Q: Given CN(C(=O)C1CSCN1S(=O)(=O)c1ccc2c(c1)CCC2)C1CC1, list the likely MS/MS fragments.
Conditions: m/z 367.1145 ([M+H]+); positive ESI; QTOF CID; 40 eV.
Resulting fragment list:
* m/z = 185.0749 I = 0.09
* m/z = 183.0289 I = 0.02
* m/z = 181.0324 I = 0.30
* m/z = 145.0763 I = 0.08
* m/z = 117.0702 I = 1.00
* m/z = 115.0546 I = 0.11
* m/z = 91.0543 I = 0.03
* m/z = 84.0806 I = 0.04
* m/z = 72.0809 I = 0.05
CCS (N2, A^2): 182.9
